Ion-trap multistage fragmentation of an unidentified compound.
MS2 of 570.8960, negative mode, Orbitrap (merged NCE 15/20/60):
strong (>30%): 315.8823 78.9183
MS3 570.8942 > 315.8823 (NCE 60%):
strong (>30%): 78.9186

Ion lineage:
C16H7Br2F6N6O- -(C9H3F6NO)-> C7H4Br2N5-
Question: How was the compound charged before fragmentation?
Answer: [M-H]-
Question: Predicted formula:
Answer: C16H8Br2F6N6O
Question: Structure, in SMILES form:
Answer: O=C(Nc1cc(C(F)(F)F)cc(C(F)(F)F)c1)Nc1c(Br)cc(Br)cc1-c1nn[nH]n1
